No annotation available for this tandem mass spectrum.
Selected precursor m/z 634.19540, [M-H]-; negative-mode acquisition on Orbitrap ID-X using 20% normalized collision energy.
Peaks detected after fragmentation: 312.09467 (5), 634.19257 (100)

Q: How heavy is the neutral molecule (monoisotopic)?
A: 635.2025
Q: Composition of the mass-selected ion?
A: C29H31F3N5O6S-
Q: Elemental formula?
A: C29H32F3N5O6S
Q: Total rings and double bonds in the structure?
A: 15
Q: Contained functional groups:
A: lactam; imide; sulfonamide; urea; benzene ring; piperidine; trifluoromethyl
Q: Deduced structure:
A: Cc1cc(N2C(=O)NC(=O)C2(C)C)cc(C)c1CCS(=O)(=O)N1CCC2(CC1)N=C(c1ccc(OC(F)(F)F)cc1)NC2=O
